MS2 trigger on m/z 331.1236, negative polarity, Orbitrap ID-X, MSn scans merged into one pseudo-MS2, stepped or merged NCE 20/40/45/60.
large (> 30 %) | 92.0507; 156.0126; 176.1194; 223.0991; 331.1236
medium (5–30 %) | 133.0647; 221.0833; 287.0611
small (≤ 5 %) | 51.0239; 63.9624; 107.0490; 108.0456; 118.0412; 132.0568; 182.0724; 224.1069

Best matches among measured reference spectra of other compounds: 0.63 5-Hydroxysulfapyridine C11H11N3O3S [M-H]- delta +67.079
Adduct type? [M-H]-
Formula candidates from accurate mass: C17H26Cl2O2 (-0.3 ppm), C16H20N4O2S (+0.5 ppm), C12H25FO7S (+1.1 ppm), C11H24O11 (-3.0 ppm); 32 CHNOPSFCl formulas within 5 ppm
Formula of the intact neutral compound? C16H20N4O2S
Can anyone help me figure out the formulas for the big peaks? 287.0611 C13H11N4O2S-; 176.1194 C10H14N3-; 156.0126 C6H6NO2S-; 133.0647 C7H7N3-; 132.0568 C7H6N3-; 107.0490 C5H5N3-; 92.0507 C6H6N-
Connectivity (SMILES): Cc1ccc(S(=O)(=O)Nc2ccc(N3CCCCC3)nc2)cn1
